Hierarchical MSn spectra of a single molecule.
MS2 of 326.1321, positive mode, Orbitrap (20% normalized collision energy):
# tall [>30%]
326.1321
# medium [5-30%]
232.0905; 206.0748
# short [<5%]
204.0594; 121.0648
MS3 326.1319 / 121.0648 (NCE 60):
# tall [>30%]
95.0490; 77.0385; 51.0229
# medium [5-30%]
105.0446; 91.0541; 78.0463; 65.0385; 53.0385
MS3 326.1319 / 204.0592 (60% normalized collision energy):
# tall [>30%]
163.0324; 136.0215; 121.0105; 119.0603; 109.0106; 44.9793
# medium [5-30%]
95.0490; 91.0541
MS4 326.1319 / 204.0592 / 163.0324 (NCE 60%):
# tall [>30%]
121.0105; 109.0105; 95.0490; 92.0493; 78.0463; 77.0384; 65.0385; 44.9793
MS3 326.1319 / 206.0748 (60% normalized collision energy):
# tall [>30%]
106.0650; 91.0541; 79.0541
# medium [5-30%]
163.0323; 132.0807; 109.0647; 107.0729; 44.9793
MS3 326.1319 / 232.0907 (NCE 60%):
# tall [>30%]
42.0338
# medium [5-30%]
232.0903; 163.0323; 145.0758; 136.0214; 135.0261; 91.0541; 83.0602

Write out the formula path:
C18H20N3OS+, minus C10H11N3S gives C8H9O+
C18H20N3OS+, minus C8H10O gives C10H10N3S+, minus C2H3N gives C8H7N2S+
C18H20N3OS+, minus C8H8O gives C10H12N3S+
C18H20N3OS+, minus C6H6O gives C12H14N3S+
{"adduct": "[M+H]+", "formula": "C18H19N3OS", "smiles": "Cc1cccc(-n2c(C)nnc2SCCOc2ccccc2)c1", "name": "3-methyl-4-(3-methylphenyl)-5-(2-phenoxyethylsulfanyl)-1,2,4-triazole"}
